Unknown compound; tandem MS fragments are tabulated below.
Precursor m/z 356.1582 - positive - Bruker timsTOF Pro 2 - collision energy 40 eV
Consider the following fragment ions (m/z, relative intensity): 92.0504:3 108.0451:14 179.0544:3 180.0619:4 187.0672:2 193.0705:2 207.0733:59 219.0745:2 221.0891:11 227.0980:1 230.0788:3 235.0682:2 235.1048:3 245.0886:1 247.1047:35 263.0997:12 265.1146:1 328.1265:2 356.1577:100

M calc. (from [M+H]+): 356.1582 - 1.0073 = 355.1509 Da
We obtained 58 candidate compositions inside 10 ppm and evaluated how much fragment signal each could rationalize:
C17H20F3N3O2 +0.5 ppm, 98%
C14H27ClFN3O2S +3.6 ppm, 99%
C20H19F2N3O +3.7 ppm, 99%
C10H17F4N9O +4.8 ppm, 98%
C14H21N5O6 +4.9 ppm, 97%
Candidates C20H19F2N3O and C14H27ClFN3O2S share identical fragment coverage; final call C20H19F2N3O (+3.7 ppm, RDBE 12).
Consistent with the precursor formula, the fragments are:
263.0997 C14H13F2N2O+, loss of C6H7N
247.1047 C14H13F2N2+, loss of C6H7NO
221.0891 C12H11F2N2+, loss of C8H9NO
207.0733 C11H9F2N2+, loss of C9H11NO
108.0451 C6H6NO+, loss of C14H14F2N2
Cleavage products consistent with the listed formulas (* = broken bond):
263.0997 *OC1CCN(c2cc(C)nc3c(F)c(F)ccc23)C1
247.1047 *C1CCN(c2cc(C)nc3c(F)c(F)ccc23)C1
108.0451 *OCc1ccncc1
Formula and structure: C20H19F2N3O; Cc1cc(N2CCC(OCc3ccncc3)C2)c2ccc(F)c(F)c2n1
